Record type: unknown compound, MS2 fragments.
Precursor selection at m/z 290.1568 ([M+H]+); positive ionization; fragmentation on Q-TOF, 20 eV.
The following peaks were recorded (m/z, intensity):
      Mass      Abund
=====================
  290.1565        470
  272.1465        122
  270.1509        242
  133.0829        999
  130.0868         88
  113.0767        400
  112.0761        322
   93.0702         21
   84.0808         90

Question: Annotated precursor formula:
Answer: C14H22F2NO3+
Question: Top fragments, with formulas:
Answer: 272.1465 C14H20F2NO2+; 270.1509 C14H21FNO3+; 133.0829 C7H11F2+; 113.0767 C7H10F+; 112.0761 C6H10NO+
Question: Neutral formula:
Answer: C14H21F2NO3
Question: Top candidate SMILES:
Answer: CC1(C(=O)N2CCCC(C(=O)O)C2)CCC(F)(F)CC1
